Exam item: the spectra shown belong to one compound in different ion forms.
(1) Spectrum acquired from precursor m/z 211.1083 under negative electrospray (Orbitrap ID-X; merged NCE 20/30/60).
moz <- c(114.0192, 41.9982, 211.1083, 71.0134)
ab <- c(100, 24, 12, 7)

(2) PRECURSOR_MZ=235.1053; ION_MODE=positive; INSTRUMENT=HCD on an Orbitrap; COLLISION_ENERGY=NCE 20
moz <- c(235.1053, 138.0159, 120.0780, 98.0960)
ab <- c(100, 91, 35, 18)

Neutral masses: 212.1156 from 211.1083 as [M-H]-; 212.1161 from 235.1053 as [M+Na]+.
1. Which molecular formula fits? C10H16N2O3
2. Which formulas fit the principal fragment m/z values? from the [M-H]- precursor, 114.0192 C4H4NO3-; 71.0134 C3H3O2-; 41.9982 CNO-
3. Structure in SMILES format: CC(NC(=O)N1CC2CCC1C2)C(=O)O
